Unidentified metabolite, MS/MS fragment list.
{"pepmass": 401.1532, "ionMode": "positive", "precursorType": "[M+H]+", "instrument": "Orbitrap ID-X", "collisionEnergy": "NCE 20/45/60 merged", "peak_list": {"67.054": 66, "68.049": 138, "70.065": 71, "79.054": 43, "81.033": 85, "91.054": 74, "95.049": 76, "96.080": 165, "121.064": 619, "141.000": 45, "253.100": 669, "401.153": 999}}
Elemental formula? C21H24N2O4S. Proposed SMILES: c1(CC(=O)N2CC3CC2CC3NS(=O)(=O)c2ccccc2)cccc(OC)c1.
